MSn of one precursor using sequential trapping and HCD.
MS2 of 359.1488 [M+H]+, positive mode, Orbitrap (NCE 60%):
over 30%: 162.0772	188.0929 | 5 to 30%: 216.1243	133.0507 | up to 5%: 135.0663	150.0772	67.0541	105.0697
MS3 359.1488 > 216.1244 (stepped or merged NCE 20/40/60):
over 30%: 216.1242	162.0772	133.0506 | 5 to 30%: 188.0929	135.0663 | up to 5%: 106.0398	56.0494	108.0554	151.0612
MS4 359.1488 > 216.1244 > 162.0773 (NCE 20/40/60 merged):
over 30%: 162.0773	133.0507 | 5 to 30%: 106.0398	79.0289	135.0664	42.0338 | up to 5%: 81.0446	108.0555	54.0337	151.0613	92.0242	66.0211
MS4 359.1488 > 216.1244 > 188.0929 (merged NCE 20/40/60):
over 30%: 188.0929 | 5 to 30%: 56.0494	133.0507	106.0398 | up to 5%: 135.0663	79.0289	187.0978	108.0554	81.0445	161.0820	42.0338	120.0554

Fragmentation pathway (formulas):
C16H20ClN8+ -(C5H6ClN3)-> C11H14N5+ -(C4H6)-> C7H8N5+
C16H20ClN8+ -(C5H6ClN3)-> C11H14N5+ -(C2H4)-> C9H10N5+
Formula: C16H19ClN8
Smiles: n1cc(Cl)cnc1N(C)C1CCN(c2ncnc3c2ncn3C)CC1
